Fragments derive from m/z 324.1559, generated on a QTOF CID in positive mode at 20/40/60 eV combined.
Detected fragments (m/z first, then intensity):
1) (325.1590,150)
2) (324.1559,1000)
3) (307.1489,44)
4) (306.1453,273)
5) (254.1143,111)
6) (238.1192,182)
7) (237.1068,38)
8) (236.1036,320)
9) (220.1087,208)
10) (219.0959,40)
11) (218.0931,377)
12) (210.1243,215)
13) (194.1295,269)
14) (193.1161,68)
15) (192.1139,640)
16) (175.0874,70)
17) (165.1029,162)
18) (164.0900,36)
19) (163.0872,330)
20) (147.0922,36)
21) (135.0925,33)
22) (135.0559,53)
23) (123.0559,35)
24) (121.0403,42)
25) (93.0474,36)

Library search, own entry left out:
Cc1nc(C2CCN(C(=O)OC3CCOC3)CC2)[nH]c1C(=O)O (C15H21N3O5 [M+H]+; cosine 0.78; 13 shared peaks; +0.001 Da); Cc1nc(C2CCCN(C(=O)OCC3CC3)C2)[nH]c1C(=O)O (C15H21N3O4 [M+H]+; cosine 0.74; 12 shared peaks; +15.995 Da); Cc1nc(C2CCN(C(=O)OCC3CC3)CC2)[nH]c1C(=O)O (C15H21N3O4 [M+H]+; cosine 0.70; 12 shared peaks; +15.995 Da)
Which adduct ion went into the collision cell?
[M+H]+
Possible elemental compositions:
C16H25N3S2 (-1.1 ppm), C15H21N3O5 (+1.6 ppm), C13H20F3N3O3 (+9.1 ppm); 34 CHNOPSFCl formulas within 10 ppm
Elemental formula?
C15H21N3O5
Tentative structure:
Cc1nc(C2CCCN(C(=O)OC3CCOC3)C2)[nH]c1C(=O)O
